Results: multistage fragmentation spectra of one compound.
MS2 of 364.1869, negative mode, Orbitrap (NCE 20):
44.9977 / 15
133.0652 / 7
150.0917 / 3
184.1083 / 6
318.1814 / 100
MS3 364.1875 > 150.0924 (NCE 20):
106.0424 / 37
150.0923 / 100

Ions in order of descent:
C18H26N3O5- -(C9H14N2O4)-> C9H12NO-
Selected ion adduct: [M+HCOO]-. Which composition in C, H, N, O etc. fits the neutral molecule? C17H25N3O3. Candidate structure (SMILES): CC(=O)N1CCC(NC(=O)NC(C)Cc2ccc(O)cc2)CC1.
